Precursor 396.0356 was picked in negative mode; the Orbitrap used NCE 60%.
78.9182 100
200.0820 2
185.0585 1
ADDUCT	[M-H]-
FORMULA	C19H16BrN3O2
FRAGMENTS	78.9182 Br-
DIAGNOSTIC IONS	78.9182 = bromide
SMILES	Cn1nc(-c2ccc(NC(=O)Cc3ccc(Br)cc3)cc2)ccc1=O
